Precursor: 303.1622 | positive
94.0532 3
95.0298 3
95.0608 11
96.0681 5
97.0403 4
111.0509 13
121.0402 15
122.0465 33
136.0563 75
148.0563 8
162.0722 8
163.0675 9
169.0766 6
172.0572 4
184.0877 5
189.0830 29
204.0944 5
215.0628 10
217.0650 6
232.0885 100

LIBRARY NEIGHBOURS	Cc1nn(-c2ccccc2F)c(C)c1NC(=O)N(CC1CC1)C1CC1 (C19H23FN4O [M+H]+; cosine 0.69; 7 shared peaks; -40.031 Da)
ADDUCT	[M+H]+
CANDIDATE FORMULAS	C13H20F2N4O2 (-1.7 ppm), C16H19FN4O (+2.1 ppm), C12H25ClF2N2O2 (-7.7 ppm), C11H22N6O2S (+8.0 ppm); 24 CHNOPSFCl formulas within 10 ppm
FORMULA	C16H19FN4O
PRECURSOR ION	C16H20FN4O+
FRAGMENTS	232.0885 C12H11FN3O+; 215.0628 C12H8FN2O+; 204.0944 C11H11FN3+; 189.0830 C11H10FN2+; 122.0465 C6H6N2O+; 121.0402 C6H5N2O+; 96.0681 C5H8N2+; 95.0608 C5H7N2+
SMILES	c1cccc(F)c1-n1nc(C)c(NC(=O)NCC(=C)C)c1C
INSTRUMENT	Bruker timsTOF Pro 2
COLLISION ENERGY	40 eV
CCS	174.4
